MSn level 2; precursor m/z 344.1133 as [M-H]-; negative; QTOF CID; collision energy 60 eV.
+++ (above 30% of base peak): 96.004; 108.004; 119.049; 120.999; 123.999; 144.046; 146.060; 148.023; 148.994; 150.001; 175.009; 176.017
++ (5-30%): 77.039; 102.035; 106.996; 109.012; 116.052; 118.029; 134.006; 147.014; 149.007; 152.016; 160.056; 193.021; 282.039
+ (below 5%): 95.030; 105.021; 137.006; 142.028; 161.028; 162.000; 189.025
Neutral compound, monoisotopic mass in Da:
345.1199
What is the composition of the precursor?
C19H19FNO2S-
Major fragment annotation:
176.017 C9H6NOS-; 150.001 C7H4NOS-; 148.994 C7H3NOS-; 148.023 C8H6NS-; 96.004 C5H4S-
What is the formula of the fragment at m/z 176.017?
C9H6NOS-
What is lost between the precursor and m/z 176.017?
C10H13FO
Deduce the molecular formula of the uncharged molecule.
C19H20FNO2S
Sum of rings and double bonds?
10
What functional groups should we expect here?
amide; benzene ring; aryl fluoride
Q: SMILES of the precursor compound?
CCS(=O)c1ccccc1C(=O)NC1CC(c2ccc(F)cc2)C1
